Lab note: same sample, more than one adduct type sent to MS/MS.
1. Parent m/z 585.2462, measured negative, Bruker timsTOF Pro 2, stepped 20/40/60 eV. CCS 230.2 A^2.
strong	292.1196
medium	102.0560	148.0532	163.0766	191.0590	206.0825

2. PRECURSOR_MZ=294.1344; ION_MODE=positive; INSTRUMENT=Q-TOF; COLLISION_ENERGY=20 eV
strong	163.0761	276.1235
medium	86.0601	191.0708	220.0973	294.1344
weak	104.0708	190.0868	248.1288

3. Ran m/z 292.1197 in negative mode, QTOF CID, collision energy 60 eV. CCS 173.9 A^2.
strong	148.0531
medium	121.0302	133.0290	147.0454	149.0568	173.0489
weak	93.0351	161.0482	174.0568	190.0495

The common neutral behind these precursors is 293.1267 from 585.2462 as [2M-H]-; 293.1271 from 294.1344 as [M+H]+; 293.1270 from 292.1197 as [M-H]-.
From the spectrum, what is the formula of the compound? C15H19NO5. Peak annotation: from the [M-H]- precursor, 173.0489 C10H7NO2-; 148.0531 C9H8O2-; 147.0454 C9H7O2-; 133.0290 C8H5O2-; 121.0302 C7H5O2-. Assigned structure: C(=O)(O)C(C)CNC(=O)C1COc2ccc(OC)cc2C1.
